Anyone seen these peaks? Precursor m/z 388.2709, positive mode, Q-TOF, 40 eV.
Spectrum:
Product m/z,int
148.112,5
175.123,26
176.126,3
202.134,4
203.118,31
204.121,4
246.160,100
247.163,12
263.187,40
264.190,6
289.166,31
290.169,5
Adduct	[M+H]+
Formula	C21H33N5O2
Smiles	CC1CCCN(c2cc(C(=O)NCCNC(=O)NC3CCCCC3)ccn2)C1
